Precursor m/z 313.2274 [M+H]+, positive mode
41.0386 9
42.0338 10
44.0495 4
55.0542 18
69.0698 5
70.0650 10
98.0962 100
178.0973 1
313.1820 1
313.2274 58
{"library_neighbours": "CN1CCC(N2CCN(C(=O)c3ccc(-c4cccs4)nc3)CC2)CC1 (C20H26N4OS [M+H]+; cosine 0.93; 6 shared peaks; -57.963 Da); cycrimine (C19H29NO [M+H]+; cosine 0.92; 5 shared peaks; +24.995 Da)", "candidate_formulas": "C20H28N2O (-0.1 ppm), C17H29FN2O2 (-3.8 ppm), C15H28F4N2 (+4.0 ppm), C13H25FN8 (+4.8 ppm); 6 CHNOPSFCl formulas within 5 ppm", "formula": "C20H28N2O", "fragments": "98.0962 C6H12N+, 70.0650 C4H8N+, 69.0698 C5H9+, 55.0542 C4H7+, 44.0495 C2H6N+, 42.0338 C2H4N+, 41.0386 C3H5+", "rdbe": "8", "smiles": "O=C(CCN1CCCCC1)Nc1c2c(cc3c1CCC3)CCC2", "instrument": "Orbitrap ID-X, MSn scans merged into one pseudo-MS2", "collision_energy": "stepped or merged NCE 20/30/40/45/60"}
